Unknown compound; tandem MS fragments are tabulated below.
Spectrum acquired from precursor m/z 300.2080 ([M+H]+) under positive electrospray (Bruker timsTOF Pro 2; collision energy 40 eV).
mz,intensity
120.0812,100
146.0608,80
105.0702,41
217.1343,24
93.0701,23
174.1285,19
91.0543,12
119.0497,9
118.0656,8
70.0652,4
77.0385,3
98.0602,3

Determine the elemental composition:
C18H25N3O
functional_groups:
tertiary amine; urea; benzene ring; pyrrolidine
Give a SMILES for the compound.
O=C(NCc1ccccc1CN1CCCC1)NC1CC=CC1
